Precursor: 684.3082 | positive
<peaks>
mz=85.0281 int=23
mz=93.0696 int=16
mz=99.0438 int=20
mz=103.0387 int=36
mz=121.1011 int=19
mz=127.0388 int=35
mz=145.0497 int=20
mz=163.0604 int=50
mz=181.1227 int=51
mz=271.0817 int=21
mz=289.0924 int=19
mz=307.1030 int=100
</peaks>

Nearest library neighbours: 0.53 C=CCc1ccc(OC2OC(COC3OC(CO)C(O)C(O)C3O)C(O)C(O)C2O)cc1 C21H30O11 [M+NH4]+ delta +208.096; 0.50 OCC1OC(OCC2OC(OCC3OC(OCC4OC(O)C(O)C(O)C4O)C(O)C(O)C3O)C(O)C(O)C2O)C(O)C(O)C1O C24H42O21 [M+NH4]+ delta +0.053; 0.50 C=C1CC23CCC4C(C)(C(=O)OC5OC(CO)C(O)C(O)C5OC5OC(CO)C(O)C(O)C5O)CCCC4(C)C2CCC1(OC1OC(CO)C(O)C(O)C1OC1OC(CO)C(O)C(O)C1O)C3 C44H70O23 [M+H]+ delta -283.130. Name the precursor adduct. [M+NH4]+. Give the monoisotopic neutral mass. 666.2735. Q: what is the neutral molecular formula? C29H46O17. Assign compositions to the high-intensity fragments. 307.1030 C12H19O9+; 181.1227 C11H17O2+; 163.0604 C6H11O5+. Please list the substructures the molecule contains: carboxylic acid; ester; alcohol; methoxy; glycoside. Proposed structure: C(=O)(OC)C(C)=CCCC(C)(C=C)OC1OC(COC(=O)CC(C)(O)CC(=O)O)C(OC2OC(CO)C(O)C(O)C2O)C(O)C1O. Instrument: Orbitrap ID-X. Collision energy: stepped or merged NCE 15/20/60.
